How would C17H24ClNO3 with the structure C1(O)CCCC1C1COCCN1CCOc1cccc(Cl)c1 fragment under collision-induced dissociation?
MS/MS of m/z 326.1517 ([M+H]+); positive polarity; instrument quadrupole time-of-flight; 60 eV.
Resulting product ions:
**MID-SIZE PEAKS [5-30%]** 155.0264 [C8H8ClO+] / 127.0317 [C7H8Cl+] / 122.0969 [C8H12N+] / 120.0574 / 119.0496 [C8H7O+] / 112.0763 [C6H10NO+] / 111.0005 [C6H4Cl+] / 108.0820 [C7H10N+] / 94.0658 [C6H8N+] / 85.0532 [C4H7NO+] / 77.0400 [C6H5+]
**BIG PEAKS [30-100%]** 91.0551 [C7H7+]
Ion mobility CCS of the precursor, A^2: 177.0
